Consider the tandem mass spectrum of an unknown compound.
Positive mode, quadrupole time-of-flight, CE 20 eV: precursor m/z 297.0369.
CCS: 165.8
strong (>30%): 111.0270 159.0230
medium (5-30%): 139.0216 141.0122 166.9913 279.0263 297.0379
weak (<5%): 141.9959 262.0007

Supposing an [M+H]+ ion, M works out to 297.0369 - 1.0073 = 296.0296 Da.
My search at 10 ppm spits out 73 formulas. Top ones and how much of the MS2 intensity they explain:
C10H6F2N6OS +1.5 ppm, 92%
C9H13FN2O4S2 -1.5 ppm, 94%
C12H12N2O3S2 +2.3 ppm, 100%
C7H7F3N6O2S -2.4 ppm, 95%
C8H11F2N4O2PS -4.1 ppm, 95%
Note: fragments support C12H12N2O3S2 best. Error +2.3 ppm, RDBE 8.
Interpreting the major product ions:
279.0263 C12H11N2O2S2+, loss of water (H2O)
166.9913 C6H3N2O2S+, loss of C6H10OS
159.0230 C5H7N2O2S+, loss of C7H6OS
141.9959 C5H4NO2S+, loss of C7H9NOS
141.0122 C5H5N2OS+, loss of C7H8O2S
139.0216 C7H7OS+, loss of C5H6N2O2S
111.0270 C6H7S+, loss of C6H6N2O3S
We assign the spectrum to 2-{[2-(thiophen-2-yl)propanamido]methyl}-1,3-thiazole-4-carboxylic acid, formula C12H12N2O3S2, SMILES CC(C(=O)NCc1nc(C(=O)O)cs1)c1cccs1.
Exact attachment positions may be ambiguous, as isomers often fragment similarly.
